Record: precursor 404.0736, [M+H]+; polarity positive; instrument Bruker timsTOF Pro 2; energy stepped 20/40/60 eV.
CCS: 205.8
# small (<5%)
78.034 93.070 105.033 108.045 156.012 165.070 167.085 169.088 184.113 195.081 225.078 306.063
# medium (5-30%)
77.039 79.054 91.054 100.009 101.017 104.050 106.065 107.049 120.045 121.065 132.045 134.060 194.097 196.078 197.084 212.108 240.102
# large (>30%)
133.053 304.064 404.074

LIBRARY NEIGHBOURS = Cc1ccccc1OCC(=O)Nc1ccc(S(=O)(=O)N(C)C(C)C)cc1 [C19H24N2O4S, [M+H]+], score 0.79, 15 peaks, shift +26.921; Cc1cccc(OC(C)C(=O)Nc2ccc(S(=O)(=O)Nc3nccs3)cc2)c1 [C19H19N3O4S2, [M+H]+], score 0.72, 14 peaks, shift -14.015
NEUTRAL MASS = 403.0660
FORMULA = C18H17N3O4S2
PRECURSOR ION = C18H18N3O4S2+
DIAGNOSTIC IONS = 77.039 = phenyl
SMILES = Cc1ccc(OCC(=O)Nc2ccc(S(=O)(=O)Nc3nccs3)cc2)cc1
